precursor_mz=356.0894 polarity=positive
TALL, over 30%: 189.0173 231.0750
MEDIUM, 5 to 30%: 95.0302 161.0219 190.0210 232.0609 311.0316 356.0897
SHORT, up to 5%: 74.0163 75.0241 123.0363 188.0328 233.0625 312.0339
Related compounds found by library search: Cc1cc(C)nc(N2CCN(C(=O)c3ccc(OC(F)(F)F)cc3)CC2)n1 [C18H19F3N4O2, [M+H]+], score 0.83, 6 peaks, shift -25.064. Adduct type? [M+H]+. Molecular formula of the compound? C12H16F3N3O4S. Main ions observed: 311.0316 C10H10F3N2O4S+, 231.0750 C10H10F3N2O+, 161.0219 C7H4F3O+. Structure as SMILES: CN(C)S(=O)(=O)NCCNC(=O)c1ccc(OC(F)(F)F)cc1. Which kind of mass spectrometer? Bruker timsTOF Pro 2. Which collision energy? stepped 20/40/60 eV. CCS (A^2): 175.7.
